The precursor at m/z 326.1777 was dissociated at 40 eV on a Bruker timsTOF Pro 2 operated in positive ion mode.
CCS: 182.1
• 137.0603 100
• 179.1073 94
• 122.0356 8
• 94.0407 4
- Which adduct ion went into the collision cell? [M+H]+
- Which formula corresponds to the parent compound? C17H27NO3S
- Formula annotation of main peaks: 179.1073 C11H15O2+, 137.0603 C8H9O2+, 122.0356 C7H6O2+
- Which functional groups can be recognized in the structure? methoxy; tertiary amine; benzene ring
- Canonical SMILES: C1(C)C(C)S(=O)CCN1Cc1ccc(OC)c(OCCC)c1
